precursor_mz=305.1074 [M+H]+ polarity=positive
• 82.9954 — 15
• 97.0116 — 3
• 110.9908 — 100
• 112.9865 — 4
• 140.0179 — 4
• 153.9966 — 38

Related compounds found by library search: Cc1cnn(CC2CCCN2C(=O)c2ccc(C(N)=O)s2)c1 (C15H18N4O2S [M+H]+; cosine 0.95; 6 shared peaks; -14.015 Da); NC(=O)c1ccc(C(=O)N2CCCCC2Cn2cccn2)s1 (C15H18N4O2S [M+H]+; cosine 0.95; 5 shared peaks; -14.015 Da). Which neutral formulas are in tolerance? C14H13F5N2 (+0.8 ppm), C14H16N4O2S (+2.4 ppm), C19H13FN2O (-3.5 ppm), C16H17ClN2O2 (+7.5 ppm), C11H20N4O2S2 (-8.7 ppm); 50 CHNOPSFCl formulas within 10 ppm. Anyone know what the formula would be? C14H16N4O2S. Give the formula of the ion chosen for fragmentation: C14H17N4O2S+. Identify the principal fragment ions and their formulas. 153.9966 C6H4NO2S+, 110.9908 C5H3OS+, 82.9954 C4H3S+. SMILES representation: NC(=O)c1ccc(C(=O)N2CCCC2Cn2cccn2)s1. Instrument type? Bruker timsTOF Pro 2. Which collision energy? 60 eV. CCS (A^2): 170.6.
